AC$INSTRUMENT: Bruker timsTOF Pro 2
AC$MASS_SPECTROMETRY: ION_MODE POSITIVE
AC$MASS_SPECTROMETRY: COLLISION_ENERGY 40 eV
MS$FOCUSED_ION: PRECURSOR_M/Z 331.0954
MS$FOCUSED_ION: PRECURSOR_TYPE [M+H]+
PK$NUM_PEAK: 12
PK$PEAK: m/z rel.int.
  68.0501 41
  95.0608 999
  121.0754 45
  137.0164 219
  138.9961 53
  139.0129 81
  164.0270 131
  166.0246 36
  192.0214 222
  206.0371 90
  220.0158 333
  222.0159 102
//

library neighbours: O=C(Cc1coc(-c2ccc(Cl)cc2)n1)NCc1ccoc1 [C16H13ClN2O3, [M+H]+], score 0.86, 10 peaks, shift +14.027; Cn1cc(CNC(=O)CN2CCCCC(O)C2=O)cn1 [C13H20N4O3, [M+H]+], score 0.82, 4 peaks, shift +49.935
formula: C16H15ClN4O2
precursor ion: C16H16ClN4O2+
smiles: Cc1n[nH]cc1CNC(=O)Cc1coc(-c2ccc(Cl)cc2)n1
